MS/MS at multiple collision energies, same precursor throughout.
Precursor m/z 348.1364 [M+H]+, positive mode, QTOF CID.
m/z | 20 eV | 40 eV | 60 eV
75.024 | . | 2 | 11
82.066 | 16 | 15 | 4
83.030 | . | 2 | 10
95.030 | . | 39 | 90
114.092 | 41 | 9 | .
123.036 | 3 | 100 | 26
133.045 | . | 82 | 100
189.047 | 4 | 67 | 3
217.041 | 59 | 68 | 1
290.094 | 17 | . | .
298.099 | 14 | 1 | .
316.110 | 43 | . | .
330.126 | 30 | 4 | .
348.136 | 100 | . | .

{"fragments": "330.126 C17H17FN3O3+; 316.110 C16H15FN3O3+; 298.099 C16H13FN3O2+; 290.094 C14H13FN3O3+; 217.041 C11H6FN2O2+; 189.047 C10H6FN2O+; 114.092 C6H12NO+; 95.030 C6H4F+", "formula": "C17H18FN3O4", "smiles": "COC1CC(CO)N(C(=O)c2ccc(=O)n(-c3ccccc3F)n2)C1", "name": "2-(2-fluorophenyl)-6-[(2S,4R)-2-(hydroxymethyl)-4-methoxypyrrolidine-1-carbonyl]-2,3-dihydropyridazin-3-one"}
